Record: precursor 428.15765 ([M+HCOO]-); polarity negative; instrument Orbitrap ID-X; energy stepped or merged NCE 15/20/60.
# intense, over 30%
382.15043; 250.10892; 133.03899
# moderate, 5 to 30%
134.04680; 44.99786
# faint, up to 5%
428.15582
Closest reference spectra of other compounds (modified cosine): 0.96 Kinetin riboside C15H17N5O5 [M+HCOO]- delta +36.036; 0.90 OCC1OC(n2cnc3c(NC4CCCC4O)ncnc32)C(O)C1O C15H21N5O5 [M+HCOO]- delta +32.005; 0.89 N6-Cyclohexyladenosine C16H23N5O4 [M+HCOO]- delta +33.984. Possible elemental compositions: C18H29Cl2F2NO (+0.1 ppm), C19H21N5O4 (+0.2 ppm), C20H22FN5S (+3.8 ppm), C22H20F3N3 (-3.9 ppm); 40 CHNOPSFCl formulas within 5 ppm. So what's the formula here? C19H21N5O4. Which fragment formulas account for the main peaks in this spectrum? 382.15043 C19H20N5O4-; 134.04680 C5H4N5-; 133.03899 C5H3N5-. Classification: Purine nucleosides. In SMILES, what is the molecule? OCC1OC(n2cnc3c(NC4CCc5ccccc54)ncnc32)C(O)C1O.
